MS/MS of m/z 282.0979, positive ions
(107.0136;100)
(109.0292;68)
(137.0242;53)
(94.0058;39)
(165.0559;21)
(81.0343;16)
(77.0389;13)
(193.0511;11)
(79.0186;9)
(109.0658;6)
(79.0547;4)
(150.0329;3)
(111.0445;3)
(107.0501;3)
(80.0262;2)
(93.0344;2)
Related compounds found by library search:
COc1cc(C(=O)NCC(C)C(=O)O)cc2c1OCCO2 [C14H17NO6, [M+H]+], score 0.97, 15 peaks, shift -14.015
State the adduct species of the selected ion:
[M+H]+
What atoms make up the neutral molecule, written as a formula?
C13H15NO6
Formula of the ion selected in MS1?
C13H16NO6+
Major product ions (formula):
193.0511 C10H9O4+, 165.0559 C9H9O3+, 137.0242 C7H5O3+, 109.0658 C7H9O+, 109.0292 C6H5O2+, 107.0136 C6H3O2+, 79.0547 C6H7+, 77.0389 C6H5+
Degrees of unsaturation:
7
Common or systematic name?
3-[(8-methoxy-2,3-dihydro-1,4-benzodioxin-6-yl)formamido]propanoic acid
Top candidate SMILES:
COc1cc(C(=O)NCCC(=O)O)cc2c1OCCO2
Which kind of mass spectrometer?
Bruker timsTOF Pro 2
Collision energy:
60 eV
CCS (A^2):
164.4
